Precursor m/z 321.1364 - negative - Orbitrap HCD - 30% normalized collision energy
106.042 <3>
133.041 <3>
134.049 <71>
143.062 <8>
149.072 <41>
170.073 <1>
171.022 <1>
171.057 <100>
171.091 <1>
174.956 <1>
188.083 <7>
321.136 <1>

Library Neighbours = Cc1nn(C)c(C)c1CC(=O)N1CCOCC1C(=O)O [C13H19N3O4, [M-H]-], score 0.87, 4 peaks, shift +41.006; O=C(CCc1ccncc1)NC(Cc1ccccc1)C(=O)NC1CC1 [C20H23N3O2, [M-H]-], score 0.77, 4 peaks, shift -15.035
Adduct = [M-H]-
Formula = C18H18N4O2
Precursor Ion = C18H17N4O2-
Smiles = COc1ccc(C=NNC(=O)CCc2nc3ccccc3[nH]2)cc1
